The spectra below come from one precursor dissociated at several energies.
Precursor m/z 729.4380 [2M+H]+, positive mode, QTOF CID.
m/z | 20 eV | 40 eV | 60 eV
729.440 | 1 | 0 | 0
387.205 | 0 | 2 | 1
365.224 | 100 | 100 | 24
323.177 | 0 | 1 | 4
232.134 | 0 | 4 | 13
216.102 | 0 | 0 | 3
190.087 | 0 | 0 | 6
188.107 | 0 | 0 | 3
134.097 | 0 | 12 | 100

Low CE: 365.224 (C23H29N2O2+) most intense. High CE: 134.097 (C9H12N+) most intense.
FRAGMENTS	365.224 C23H29N2O2+; 232.134 C14H18NO2+; 134.097 C9H12N+
FORMULA	C23H28N2O2
NAME	1-(2,3-dimethylphenyl)-N-[2-methyl-6-(propan-2-yl)phenyl]-5-oxopyrrolidine-3-carboxamide
SMILES	Cc1cccc(N2CC(C(=O)Nc3c(C)cccc3C(C)C)CC2=O)c1C
